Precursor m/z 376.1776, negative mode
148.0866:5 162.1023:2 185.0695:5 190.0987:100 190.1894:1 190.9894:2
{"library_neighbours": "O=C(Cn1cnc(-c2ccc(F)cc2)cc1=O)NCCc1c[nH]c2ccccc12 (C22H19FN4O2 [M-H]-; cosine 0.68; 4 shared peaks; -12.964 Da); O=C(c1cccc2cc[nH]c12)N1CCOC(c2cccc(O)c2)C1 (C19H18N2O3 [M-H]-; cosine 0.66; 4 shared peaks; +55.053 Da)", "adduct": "[M-H]-", "candidate_formulas": "C21H23N5O2 (-0.8 ppm), C14H29F2NO8 (-3.3 ppm), C14H28FN7S2 (+4.5 ppm); 58 CHNOPSFCl formulas within 10 ppm", "formula": "C21H23N5O2", "rdbe": "13", "smiles": "c1cc(C2CN(C(=O)c3cccc4cc[nH]c34)CCO2)nc(N2CCCC2)n1", "instrument": "Bruker timsTOF Pro 2", "collision_energy": "40 eV", "ccs": "192.5"}
